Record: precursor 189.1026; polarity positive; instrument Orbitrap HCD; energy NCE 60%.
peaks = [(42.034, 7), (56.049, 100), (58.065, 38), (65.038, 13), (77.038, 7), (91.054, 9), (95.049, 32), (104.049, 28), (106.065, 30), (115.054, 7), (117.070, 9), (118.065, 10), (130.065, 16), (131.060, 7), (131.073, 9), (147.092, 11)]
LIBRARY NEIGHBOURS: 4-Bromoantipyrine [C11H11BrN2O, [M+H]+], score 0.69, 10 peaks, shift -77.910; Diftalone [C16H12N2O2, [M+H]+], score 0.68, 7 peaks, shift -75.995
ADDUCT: [M+H]+
CANDIDATE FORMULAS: C11H12N2O (+1.9 ppm), C8H13FN2O2 (-4.2 ppm)
FORMULA: C11H12N2O
FRAGMENTS: 147.092 C9H11N2+, 131.060 C8H7N2+, 77.038 C6H5+
DIAGNOSTIC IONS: 77.038 = phenyl
SMILES: Cc1cc(=O)n(-c2ccccc2)n1C
NAME: antipyrine
MAIN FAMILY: Hominidae
